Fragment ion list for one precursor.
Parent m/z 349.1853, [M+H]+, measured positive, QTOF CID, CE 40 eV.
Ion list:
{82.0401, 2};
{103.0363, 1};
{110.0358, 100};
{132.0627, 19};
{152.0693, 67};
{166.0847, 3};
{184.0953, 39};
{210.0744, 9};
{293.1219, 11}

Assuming [M+H]+, subtracting the adduct gives 349.1853 - 1.0073 = 348.1780 Da for the neutral.
Accurate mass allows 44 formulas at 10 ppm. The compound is C15H23F3N4O2 (+2.0 ppm, 5 rings plus double bonds).
Candidate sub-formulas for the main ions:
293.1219 C11H16F3N4O2+, loss of butene (C4H8)
210.0744 C8H11F3NO2+, loss of C7H13N3
184.0953 C7H13F3NO+, loss of C8H11N3O
152.0693 C6H9F3N+, loss of C9H15N3O2
132.0627 C6H8F2N+, loss of C9H16FN3O2
Match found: C15H23F3N4O2 / COC1(C(F)(F)F)CCN(C(=O)Nc2cnn(C(C)(C)C)c2)CC1
